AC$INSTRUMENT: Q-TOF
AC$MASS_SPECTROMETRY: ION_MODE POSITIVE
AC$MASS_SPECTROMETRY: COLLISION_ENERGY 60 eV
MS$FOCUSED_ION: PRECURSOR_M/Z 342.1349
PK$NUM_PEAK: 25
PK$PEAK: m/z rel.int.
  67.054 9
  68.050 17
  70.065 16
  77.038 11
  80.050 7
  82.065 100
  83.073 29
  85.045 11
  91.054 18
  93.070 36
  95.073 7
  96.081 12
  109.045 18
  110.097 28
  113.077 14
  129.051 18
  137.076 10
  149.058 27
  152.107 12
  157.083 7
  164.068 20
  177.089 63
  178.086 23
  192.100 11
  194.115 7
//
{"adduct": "[M+H]+", "formula": "C14H22F3NO3S", "precursor_ion": "C14H23F3NO3S+", "fragments": "177.089 C9H12F3+, 110.097 C7H12N+, 93.070 C7H9+, 83.073 C5H9N+, 82.065 C5H8N+", "smiles": "CC(C)S(=O)(=O)CC(=O)N1C2CCC1CC(CC(F)(F)F)C2"}
